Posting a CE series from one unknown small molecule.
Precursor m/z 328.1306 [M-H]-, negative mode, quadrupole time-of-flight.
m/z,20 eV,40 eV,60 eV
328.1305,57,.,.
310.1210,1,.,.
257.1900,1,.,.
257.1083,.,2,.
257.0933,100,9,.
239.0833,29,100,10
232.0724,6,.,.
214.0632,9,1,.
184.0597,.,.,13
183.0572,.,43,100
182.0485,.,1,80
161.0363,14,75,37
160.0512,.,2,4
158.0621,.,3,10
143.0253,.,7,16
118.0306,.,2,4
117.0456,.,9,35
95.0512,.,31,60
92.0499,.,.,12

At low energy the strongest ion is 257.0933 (C14H13N2O3-), but at high energy 183.0572 (C11H7N2O-) outgrows it.
Suggest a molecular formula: C17H19N3O4
Write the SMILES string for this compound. CCc1ccc(C(=O)Nc2ccccc2C(=O)NCCC(N)=O)o1
Compound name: N-{2-[(2-carbamoylethyl)carbamoyl]phenyl}-5-ethylfuran-2-carboxamide
